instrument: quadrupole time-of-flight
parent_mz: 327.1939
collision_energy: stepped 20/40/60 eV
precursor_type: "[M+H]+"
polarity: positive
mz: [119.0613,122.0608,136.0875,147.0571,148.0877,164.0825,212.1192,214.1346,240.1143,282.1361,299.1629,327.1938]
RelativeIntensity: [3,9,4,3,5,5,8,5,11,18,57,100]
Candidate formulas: C16H26F4O2 (-0.8 ppm), C17H22N6O (+3.4 ppm), C21H26O3 (-4.8 ppm), C17H30N2S2 (+4.9 ppm), C16H26N2O5 (+7.5 ppm); 31 CHNOPSFCl formulas within 10 ppm. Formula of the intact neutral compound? C17H22N6O. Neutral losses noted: C2H4 (ethylene) to 299.1629. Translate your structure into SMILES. Cc1cc(N2CCC(c3cc(O)nc(N)n3)C2)nc(C2CCC2)n1.
